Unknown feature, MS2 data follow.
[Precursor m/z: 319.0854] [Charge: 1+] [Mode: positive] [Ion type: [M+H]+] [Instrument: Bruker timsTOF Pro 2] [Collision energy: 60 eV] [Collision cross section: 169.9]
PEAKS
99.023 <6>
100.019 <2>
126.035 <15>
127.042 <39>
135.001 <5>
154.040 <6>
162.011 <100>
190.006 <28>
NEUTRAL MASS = 318.0771
FRAGMENTS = 190.006 C10H5ClNO+, 162.011 C9H5ClN+, 127.042 C9H5N+, 126.035 C9H4N+
FORMULA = C16H15ClN2O3
RDBE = 10
SMILES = O=C(c1cc(Cl)cc2cccnc12)N1CCC(C(=O)O)CC1
